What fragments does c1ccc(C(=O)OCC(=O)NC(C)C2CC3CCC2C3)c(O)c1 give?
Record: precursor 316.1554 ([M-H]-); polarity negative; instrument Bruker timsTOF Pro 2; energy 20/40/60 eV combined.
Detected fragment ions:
Large (>30%): 316.1556 [C18H22NO4-], 258.1508 [C16H20NO2-], 137.0245 [C7H5O3-], 93.0345 [C6H5O-]. Medium (5-30%): 196.1345 [C11H18NO2-], 75.0091. Small (<5%): 151.0397 [C8H7O3-].
CCS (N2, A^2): 175.9
